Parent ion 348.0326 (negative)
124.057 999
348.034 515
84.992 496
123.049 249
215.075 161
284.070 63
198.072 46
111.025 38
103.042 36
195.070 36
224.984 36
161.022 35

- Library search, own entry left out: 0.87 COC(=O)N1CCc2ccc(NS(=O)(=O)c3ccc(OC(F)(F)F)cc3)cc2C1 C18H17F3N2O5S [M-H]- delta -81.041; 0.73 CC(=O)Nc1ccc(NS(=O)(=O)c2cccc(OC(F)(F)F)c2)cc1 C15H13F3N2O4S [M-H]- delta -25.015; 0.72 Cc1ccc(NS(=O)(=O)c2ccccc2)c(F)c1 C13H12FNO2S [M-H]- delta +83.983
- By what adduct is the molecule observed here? [M-H]-
- Formulas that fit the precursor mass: C14H11F4NO3S (+0.9 ppm), C10H15Cl2F2N3O4 (-2.6 ppm), C8H17Cl2N5O4S (+5.9 ppm), C21H13Cl2N (-7.5 ppm); 114 CHNOPSFCl formulas within 10 ppm
- what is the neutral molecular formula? C14H11F4NO3S
- Precursor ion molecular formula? C14H10F4NO3S-
- Which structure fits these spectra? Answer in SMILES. FC(F)(F)Oc1ccc(S(=O)(=O)Nc2cc(C)ccc2F)cc1
- So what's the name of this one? N-(2-fluoro-5-methylphenyl)-4-(trifluoromethoxy)benzene-1-sulfonamide
- Which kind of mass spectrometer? Bruker timsTOF Pro 2
- Energy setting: 40 eV
- CCS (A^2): 171.0
